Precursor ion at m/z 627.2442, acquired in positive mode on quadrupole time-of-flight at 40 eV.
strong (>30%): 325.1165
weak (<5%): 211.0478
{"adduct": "[2M+Na]+", "formula": "C16H18N2O4", "precursor_ion": "C32H36N4NaO8+", "fragments": "325.1165 C16H18N2NaO4+, 211.0478 C10H8N2NaO2+", "smiles": "c12ccccc1cc(C(=O)NC(C)(C)CCC(=O)O)[nH]c2=O"}
